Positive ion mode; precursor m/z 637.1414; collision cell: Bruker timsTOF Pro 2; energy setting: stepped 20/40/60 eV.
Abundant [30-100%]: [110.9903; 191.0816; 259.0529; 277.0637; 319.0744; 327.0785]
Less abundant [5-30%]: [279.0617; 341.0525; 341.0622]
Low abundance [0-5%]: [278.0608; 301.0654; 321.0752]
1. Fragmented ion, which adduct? [2M+H]+
2. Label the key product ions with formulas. 191.0816 C10H11N2O2+, 110.9903 C5H3OS+
3. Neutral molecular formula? C15H14N2O4S
4. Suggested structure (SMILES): c1csc(C(=O)Nc2cc3c(cc2NC(C)=O)OCCO3)c1
